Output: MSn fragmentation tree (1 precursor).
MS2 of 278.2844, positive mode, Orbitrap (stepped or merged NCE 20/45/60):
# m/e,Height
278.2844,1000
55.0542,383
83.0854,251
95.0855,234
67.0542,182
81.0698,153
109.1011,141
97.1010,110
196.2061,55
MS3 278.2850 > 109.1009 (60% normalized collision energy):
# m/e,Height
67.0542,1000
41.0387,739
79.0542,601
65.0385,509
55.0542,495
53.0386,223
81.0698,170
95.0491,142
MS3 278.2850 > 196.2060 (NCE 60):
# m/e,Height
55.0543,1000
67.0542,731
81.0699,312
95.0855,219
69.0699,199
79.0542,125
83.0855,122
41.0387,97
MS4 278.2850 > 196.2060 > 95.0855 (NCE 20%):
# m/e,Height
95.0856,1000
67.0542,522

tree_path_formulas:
C19H36N+ -(C11H23N)-> C8H13+
C19H36N+ -(C6H10)-> C13H26N+ -(C6H15N)-> C7H11+
Anyone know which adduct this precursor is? [M+H]+
Proposed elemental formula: C19H35N
What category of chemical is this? Organoheterocyclic compounds > Piperidines
What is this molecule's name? Perhexiline
Which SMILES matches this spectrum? C1CCC(C(CC2CCCCN2)C2CCCCC2)CC1
